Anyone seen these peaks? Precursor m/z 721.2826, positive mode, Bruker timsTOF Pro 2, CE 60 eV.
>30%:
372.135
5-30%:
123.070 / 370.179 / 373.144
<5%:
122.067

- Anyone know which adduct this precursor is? [2M+Na]+
- Enter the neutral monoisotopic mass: 349.1460
- What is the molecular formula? C17H23N3O3S
- Fragment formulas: 372.135 C17H23N3NaO3S+
- Sum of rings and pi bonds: 8
